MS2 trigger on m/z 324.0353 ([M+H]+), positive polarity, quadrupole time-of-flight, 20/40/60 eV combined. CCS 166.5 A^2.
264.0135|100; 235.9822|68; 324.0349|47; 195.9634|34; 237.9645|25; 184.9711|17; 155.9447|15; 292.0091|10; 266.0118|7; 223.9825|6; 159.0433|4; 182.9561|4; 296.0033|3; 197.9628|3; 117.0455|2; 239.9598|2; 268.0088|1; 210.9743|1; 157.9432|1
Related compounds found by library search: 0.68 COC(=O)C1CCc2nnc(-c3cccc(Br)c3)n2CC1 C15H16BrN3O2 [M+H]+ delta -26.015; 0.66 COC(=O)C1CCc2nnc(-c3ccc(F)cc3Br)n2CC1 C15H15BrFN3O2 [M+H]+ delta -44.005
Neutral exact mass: 323.0269
Deduce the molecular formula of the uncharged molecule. C13H14BrN3O2
Which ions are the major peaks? 292.0091 C12H11BrN3O+; 264.0135 C11H11BrN3+; 235.9822 C9H7BrN3+; 223.9825 C8H7BrN3+; 195.9634 C7H5BrN2+
Inferred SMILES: COC1(C(=O)Nc2cnc3c(Br)cccn23)CCC1
